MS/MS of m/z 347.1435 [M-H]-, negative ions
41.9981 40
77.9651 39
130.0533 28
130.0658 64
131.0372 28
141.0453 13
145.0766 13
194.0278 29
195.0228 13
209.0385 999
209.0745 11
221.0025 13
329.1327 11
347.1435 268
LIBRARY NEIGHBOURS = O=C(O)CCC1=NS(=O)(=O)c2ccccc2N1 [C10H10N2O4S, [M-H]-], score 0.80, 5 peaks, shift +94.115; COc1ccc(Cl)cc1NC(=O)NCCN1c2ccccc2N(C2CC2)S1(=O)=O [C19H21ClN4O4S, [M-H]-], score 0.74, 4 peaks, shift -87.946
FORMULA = C18H24N2O3S
PRECURSOR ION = C18H23N2O3S-
FRAGMENTS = 209.0385 C9H9N2O2S-, 130.0658 C9H8N-, 77.9651 NO2S-, 41.9981 CNO-
SMILES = Cn1cc(S(=O)(=O)NC(=O)CCCC2CCCC2)c2ccccc21
INSTRUMENT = Orbitrap ID-X
COLLISION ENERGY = 45% (normalized)
